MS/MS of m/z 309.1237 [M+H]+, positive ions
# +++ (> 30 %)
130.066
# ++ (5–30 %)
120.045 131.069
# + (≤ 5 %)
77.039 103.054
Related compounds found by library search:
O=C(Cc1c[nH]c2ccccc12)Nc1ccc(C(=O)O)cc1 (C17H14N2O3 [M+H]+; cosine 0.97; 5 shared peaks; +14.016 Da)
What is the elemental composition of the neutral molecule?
C18H16N2O3
Key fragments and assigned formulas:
130.066 C9H8N+, 120.045 C7H6NO+
Which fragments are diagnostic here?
130.066 = indolylmethyl (quinolinium)
Proposed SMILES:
COC(=O)c1ccccc1NC(=O)Cc1c[nH]c2ccccc12
Instrument:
Bruker timsTOF Pro 2
Which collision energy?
40 eV
Collision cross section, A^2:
172.6
